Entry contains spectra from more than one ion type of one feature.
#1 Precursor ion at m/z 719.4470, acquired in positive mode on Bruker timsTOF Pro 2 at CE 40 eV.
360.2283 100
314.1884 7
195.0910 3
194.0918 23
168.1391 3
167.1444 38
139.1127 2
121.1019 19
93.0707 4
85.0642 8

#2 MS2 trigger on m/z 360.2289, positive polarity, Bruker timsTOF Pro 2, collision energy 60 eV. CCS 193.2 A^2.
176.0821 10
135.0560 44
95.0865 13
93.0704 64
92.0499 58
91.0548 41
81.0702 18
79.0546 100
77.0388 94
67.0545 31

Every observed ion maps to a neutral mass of 359.2199 from 719.4470 as [2M+H]+, 359.2216 from 360.2289 as [M+H]+.
1. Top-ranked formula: C20H29N3O3
2. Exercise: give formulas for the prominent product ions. from the [M+H]+ precursor, 135.0560 C7H7N2O+, 93.0704 C7H9+, 92.0499 C6H6N+, 79.0546 C6H7+, 77.0388 C6H5+
3. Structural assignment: CCOC1CC(N(C)C(=O)c2cc(C)c(C(N)=O)cn2)C12CCCCC2
